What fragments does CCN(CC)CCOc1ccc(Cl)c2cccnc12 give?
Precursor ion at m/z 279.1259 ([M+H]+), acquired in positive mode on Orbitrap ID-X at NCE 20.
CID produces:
INTENSE [> 30 %]: m/z 100.112 [C6H14N+]
MODERATE [5–30 %]: m/z 206.037 [C11H9ClNO+] / 279.127 [C15H20ClN2O+]
